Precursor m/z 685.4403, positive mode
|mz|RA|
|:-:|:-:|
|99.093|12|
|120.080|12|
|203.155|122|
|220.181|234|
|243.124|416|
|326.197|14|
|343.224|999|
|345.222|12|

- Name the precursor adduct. [2M+H]+
- What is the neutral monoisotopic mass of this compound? 342.2168
- Formula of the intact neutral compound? C18H26N6O
- Which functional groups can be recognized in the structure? tertiary amine; urea; benzene ring; piperazine; pyrazole
- Give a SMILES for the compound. CN1CCN(Cc2ccc(CNC(=O)Nc3ccn(C)n3)cc2)CC1
- Exam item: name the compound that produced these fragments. 3-(1-methyl-1H-pyrazol-3-yl)-1-({4-[(4-methylpiperazin-1-yl)methyl]phenyl}methyl)urea
- MS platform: Bruker timsTOF Pro 2
- Collision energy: 40 eV
- Collision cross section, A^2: 259.9
